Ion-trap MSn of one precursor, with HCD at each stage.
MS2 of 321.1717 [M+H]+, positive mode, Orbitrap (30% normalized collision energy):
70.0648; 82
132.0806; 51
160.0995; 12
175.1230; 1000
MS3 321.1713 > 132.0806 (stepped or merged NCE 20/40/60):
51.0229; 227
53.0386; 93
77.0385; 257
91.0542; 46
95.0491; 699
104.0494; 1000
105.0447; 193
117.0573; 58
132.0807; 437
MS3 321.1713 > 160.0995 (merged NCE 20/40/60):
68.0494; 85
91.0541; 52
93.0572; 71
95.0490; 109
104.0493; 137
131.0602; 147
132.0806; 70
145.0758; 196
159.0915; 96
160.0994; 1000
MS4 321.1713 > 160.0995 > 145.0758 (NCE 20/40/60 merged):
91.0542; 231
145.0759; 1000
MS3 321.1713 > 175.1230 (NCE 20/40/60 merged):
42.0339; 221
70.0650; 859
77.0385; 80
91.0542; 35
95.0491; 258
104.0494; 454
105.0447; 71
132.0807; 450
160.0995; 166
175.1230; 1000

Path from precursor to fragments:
C19H21N4O+ -(C10H11N3O)-> C9H10N+
C19H21N4O+ -(C9H9N2O)-> C10H12N2+ -(CH3)-> C9H9N2+
C19H21N4O+ -(C8H6N2O)-> C11H15N2+
1. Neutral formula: C19H20N4O
2. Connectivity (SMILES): c1ccc(-c2nnc(CN3CCN(c4ccccc4)CC3)o2)cc1
